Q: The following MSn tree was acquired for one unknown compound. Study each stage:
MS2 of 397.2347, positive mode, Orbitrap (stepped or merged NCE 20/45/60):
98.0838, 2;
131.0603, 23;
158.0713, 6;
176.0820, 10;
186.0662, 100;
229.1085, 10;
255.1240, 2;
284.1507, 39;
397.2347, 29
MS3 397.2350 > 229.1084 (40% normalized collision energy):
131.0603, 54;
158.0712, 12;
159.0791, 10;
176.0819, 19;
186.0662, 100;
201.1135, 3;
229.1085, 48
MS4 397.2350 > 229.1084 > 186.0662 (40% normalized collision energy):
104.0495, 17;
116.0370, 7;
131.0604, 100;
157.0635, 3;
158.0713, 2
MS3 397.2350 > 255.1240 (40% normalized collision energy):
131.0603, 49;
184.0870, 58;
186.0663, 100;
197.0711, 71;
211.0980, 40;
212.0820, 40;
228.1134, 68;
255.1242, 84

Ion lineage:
C21H29N6O2+ -(C9H16N2O)-> C12H13N4O+ -(C2H5N)-> C10H8N3O+
C21H29N6O2+ -(C7H14N2O)-> C14H15N4O+
1. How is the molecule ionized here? [M+H]+
2. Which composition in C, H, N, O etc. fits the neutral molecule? C21H28N6O2
3. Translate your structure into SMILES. C1CN(CC(=O)N2CCCCC2)CCN1C(=O)c1ccc2c(NC)ncnc2c1
